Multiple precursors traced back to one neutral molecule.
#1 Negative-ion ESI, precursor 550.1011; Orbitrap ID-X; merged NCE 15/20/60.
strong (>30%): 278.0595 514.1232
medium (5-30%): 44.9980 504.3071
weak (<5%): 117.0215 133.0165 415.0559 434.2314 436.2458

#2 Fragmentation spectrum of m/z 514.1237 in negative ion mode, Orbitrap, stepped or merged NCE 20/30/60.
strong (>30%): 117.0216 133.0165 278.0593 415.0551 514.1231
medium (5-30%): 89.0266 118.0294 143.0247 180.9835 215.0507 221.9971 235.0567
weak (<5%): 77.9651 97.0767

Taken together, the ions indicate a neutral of 515.1317 from 550.1011 as [M+Cl]-; 515.1310 from 514.1237 as [M-H]-.
{"formula": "C25H23F2N3O5S", "fragments": "from the [M-H]- precursor, 180.9835 C7H3NO3S-, 118.0294 C7H4NO-, 117.0216 C7H3NO-, 89.0266 C6H3N-", "smiles": "O(c1ccc(-c2cccc(Oc3ccc(C#N)cc3S(=O)(=O)NC(=O)NC(C)(C)C)c2)cc1)C(F)F"}
